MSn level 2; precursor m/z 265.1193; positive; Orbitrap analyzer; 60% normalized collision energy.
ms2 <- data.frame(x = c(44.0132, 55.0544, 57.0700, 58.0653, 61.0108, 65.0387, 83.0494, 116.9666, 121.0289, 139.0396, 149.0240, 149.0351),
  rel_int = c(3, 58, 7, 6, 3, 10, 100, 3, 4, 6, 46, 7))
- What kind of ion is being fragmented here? [M+H]+
- Which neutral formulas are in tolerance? C13H22ClFS (+2.1 ppm), C11H21O5P (-2.4 ppm), C13H16N2O4 (+3.8 ppm); 9 CHNOPSFCl formulas within 5 ppm
- Formula: C13H16N2O4
- Anyone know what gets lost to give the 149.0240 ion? C5H12N2O
- Do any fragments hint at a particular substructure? 57.0700 = butyl cation
- SMILES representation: CC(C)(CC(N)=O)NC(=O)c1ccc(C(=O)O)cc1
- Compound: 4-[(1-carbamoyl-2-methylpropan-2-yl)carbamoyl]benzoic acid
